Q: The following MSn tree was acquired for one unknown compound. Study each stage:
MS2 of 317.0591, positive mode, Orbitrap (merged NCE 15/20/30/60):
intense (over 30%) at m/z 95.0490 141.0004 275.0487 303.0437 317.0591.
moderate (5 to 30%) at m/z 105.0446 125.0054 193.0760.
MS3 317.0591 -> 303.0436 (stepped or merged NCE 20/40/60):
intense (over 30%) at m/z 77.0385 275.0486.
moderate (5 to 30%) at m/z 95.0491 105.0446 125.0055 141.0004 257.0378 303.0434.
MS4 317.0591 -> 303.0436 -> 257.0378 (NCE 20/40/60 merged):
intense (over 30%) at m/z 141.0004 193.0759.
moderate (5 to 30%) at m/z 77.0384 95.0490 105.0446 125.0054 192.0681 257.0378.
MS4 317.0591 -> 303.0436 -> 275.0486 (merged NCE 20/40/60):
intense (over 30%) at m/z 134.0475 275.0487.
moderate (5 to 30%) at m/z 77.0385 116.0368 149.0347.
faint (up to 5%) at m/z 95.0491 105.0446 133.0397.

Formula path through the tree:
C15H13N2O4S+ -(CH2)-> C14H11N2O4S+ -(CH2O2)-> C13H9N2O2S+
C15H13N2O4S+ -(CH2)-> C14H11N2O4S+ -(CO)-> C13H11N2O3S+
Which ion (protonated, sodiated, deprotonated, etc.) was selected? [M+H]+
Based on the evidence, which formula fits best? C15H12N2O4S
Report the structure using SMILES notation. COC(=O)c1ccc2c(ccn2S(=O)(=O)c2ccccc2)n1
